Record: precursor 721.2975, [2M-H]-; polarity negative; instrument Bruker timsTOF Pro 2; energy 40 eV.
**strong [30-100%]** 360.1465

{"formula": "C20H19N5O2", "precursor_ion": "C40H37N10O4-", "fragments": "360.1465 C20H18N5O2-"}
